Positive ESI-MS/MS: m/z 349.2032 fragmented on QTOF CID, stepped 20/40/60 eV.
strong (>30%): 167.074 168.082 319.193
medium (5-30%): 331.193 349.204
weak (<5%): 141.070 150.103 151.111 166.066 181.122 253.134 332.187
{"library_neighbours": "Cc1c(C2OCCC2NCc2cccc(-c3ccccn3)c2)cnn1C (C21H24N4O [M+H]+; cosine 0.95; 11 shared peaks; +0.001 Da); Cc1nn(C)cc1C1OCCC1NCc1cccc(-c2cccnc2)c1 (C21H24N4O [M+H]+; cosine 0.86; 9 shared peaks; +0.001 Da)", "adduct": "[M+H]+", "neutral_mass": "348.1950", "candidate_formulas": "C21H24N4O (+2.6 ppm), C20H28O5 (+6.5 ppm), C12H27F3N4O4 (-7.2 ppm); 32 CHNOPSFCl formulas within 10 ppm", "formula": "C21H24N4O", "neutral_losses": "H2O (water) to 331.193, CH2O (formaldehyde) to 319.193", "smiles": "Cc1nn(C)cc1C1OCCC1NCc1cccc(-c2ccccn2)c1"}
